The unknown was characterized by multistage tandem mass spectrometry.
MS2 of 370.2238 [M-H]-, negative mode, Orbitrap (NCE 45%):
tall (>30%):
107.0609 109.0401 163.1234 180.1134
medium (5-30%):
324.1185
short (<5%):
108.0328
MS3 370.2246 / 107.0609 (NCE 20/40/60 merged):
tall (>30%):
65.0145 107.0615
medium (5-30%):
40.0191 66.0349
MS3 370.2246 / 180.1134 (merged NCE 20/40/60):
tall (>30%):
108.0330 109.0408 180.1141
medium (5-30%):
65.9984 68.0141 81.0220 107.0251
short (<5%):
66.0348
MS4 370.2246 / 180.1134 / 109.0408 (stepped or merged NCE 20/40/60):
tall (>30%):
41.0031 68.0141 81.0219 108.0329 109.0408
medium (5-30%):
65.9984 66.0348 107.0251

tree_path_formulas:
C20H28N5O2-, minus C14H21N3O2 gives C6H7N2-
C20H28N5O2-, minus C11H14N2O gives C9H14N3O-, minus C4H9N gives C5H5N2O-
formula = C20H29N5O2
smiles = CCC(C)n1ncc(C(=O)Nc2ccnc(OCCN(C)C)c2)c1C1CC1
